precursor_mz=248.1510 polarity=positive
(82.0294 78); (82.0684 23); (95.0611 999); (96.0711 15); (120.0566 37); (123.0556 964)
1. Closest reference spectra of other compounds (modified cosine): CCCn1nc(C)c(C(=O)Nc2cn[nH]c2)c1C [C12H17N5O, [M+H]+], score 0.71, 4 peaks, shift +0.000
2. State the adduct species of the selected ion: [M+H]+
3. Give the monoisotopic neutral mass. 247.1433
4. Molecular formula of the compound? C12H17N5O
5. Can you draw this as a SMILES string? Cc1c(C(=O)N(C)Cc2cnn(C)c2)cnn1C
6. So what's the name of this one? N,1,5-trimethyl-N-[(1-methyl-1H-pyrazol-4-yl)methyl]-1H-pyrazole-4-carboxamide
7. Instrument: Bruker timsTOF Pro 2
8. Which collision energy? 60 eV
